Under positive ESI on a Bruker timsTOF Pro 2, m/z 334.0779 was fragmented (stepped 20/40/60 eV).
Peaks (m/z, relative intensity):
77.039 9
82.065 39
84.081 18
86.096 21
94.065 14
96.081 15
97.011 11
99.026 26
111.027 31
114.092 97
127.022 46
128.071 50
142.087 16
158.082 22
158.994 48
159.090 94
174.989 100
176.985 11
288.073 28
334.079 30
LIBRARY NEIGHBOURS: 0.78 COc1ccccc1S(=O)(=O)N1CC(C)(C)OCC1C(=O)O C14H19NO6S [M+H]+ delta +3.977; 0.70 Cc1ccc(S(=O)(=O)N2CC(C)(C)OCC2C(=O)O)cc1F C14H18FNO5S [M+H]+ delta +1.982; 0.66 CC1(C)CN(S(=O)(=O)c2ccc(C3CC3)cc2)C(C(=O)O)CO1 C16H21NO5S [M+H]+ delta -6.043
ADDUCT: [M+H]+
FORMULA: C13H19NO5S2
FRAGMENTS: 174.989 C6H7O2S2+; 159.090 C7H13NO3+; 158.994 C6H7OS2+; 128.071 C6H10NO2+; 114.092 C6H12NO+
SMILES: Cc1cc(C)c(S(=O)(=O)N2CC(C)(C)OCC2C(=O)O)s1
